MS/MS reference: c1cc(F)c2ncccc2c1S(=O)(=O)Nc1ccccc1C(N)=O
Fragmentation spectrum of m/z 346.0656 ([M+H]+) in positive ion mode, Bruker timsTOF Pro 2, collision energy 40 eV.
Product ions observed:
0-5%:
245.072 235.067 253.078
5-30%:
301.045 [C15H10FN2O2S+] 265.078 119.036 [C7H5NO+] 190.066 264.070 216.068 146.040 [C9H5FN+] 331.038
30-100%:
237.082 217.076 147.049 329.039 [C16H10FN2O3S+] 236.075
